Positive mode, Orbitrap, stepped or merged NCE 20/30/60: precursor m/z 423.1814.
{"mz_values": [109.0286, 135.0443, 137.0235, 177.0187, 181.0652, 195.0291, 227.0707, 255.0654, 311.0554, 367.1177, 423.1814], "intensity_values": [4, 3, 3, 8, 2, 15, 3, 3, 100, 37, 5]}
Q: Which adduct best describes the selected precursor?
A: [M+H]+
Q: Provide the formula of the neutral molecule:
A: C25H26O6
Q: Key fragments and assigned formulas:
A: 367.1177 C21H19O6+; 311.0554 C17H11O6+; 109.0286 C6H5O2+
Q: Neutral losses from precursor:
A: C4H8 (butene) to 367.1177
Q: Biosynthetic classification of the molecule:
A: Shikimates and Phenylpropanoids; Isoflavonoids; Isoflavones
Q: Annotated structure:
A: CC(C)=CCc1c(O)c(CC=C(C)C)c2occ(-c3ccc(O)c(O)c3)c(=O)c2c1O
Q: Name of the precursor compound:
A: 6,8-Diprenylorobol
Q: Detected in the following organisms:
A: Millettia pachycarpa, Flemingia macrophylla and 3 more
